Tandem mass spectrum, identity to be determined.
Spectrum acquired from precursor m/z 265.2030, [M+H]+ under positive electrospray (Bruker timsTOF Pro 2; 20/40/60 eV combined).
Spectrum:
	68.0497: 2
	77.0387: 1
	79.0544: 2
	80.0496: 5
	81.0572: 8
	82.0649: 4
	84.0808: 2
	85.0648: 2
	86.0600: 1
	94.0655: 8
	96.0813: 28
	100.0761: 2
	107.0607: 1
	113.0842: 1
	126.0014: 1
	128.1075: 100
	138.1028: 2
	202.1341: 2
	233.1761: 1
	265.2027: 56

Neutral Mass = 264.1950
Fragments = 128.1075 C7H14NO+, 96.0813 C6H10N+, 94.0655 C6H8N+, 82.0649 C5H8N+, 81.0572 C5H7N+, 80.0496 C5H6N+
Formula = C14H24N4O
Rdbe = 5
Smiles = COC1CC(CN(C)c2nc(C)cc(C)n2)N(C)C1
